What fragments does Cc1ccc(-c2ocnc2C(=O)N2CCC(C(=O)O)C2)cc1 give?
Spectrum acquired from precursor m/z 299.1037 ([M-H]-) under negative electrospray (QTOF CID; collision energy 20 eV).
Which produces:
strong (>30%): 299.1028 255.1135 158.0610
medium (5-30%): 130.0654
